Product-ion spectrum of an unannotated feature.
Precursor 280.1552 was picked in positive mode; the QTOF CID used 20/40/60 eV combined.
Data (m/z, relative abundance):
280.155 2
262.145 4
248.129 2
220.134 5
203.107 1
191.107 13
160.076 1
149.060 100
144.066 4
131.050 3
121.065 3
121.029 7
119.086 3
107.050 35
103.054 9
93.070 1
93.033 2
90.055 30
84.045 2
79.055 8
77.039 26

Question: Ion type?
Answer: [M+H]+
Question: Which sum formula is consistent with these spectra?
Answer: C15H21NO4
Question: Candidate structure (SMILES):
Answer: COC(=O)CNC(=O)CCOc1ccc(C(C)C)cc1
